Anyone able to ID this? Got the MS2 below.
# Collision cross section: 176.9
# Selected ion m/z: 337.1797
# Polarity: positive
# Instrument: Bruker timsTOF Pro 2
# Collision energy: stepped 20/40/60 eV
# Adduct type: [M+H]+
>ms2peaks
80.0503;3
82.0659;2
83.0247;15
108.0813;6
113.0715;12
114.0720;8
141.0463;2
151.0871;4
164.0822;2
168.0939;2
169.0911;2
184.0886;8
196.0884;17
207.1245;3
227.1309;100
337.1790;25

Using [M+H]+, the arithmetic 337.1797 - 1.0073 gives 336.1724 Da for M.
Entry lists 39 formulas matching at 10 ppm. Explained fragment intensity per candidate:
C13H26FN4O3P -0.7 ppm, 97%
C15H21FN6O2 +4.2 ppm, 100%
C18H20N6O +7.6 ppm, 95%
Candidate C15H21FN6O2 preferred (+4.2 ppm, RDBE 8); candidates such as C13H26FN4O3P achieve the same coverage only with more heteroatom kinds.
Peak-by-peak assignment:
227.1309 C10H16FN4O+, loss of C5H6N2O
196.0884 C9H11FN3O+, loss of C6H11N3O
184.0886 C8H11FN3O+, loss of C7H11N3O
151.0871 C8H11N2O+, loss of C7H11FN4O
114.0720 C6H9FN+, loss of C9H13N5O2
108.0813 C7H10N+, loss of C8H12FN5O2
In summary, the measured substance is c1(C)nnc(N2CC(F)CC2CN(C)Cc2nc(C3CC3)no2)o1, of composition C15H21FN6O2.
